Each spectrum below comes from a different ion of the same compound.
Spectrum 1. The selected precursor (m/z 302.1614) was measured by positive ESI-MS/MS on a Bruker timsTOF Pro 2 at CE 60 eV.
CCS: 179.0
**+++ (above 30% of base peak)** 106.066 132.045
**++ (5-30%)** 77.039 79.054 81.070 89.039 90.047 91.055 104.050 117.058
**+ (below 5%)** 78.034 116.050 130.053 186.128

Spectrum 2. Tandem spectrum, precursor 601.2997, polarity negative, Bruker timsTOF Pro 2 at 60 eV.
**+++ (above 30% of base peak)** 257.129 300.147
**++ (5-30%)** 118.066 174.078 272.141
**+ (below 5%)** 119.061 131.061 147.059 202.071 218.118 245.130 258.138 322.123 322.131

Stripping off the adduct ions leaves 301.1541 from 302.1614 as [M+H]+; 301.1535 from 601.2997 as [2M-H]-.
1. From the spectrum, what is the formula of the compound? C15H19N5O2
2. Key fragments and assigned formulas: from the [2M-H]- precursor, 300.147 C15H18N5O2-; 174.078 C8H8N5-; 118.066 C8H8N-
3. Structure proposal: O=C(Nc1ccc(Cc2nnn[nH]2)cc1)C1(O)CCCCC1
4. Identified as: 1-hydroxy-N-{4-[(1H-1,2,3,4-tetrazol-5-yl)methyl]phenyl}cyclohexane-1-carboxamide
